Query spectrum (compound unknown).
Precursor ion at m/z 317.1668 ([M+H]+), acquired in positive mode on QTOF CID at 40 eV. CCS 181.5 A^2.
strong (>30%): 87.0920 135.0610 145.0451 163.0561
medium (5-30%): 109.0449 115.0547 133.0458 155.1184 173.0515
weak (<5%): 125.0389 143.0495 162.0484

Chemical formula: C18H21FN2O2
Structure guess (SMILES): O=C(C1CC1)N1CCN(C(=O)C2CC2c2ccc(F)cc2)CC1
